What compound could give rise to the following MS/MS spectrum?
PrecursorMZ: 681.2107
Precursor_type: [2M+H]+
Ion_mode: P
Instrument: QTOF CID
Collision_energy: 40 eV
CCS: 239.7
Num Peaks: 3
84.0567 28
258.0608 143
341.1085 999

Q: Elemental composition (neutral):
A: C14H17FN4O3S
Q: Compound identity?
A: 3-[(2S,4R)-1-(2-fluorobenzenesulfonyl)-4-methoxypyrrolidin-2-yl]-4-methyl-4H-1,2,4-triazole
Q: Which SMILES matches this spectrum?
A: COC1CC(c2nncn2C)N(S(=O)(=O)c2ccccc2F)C1
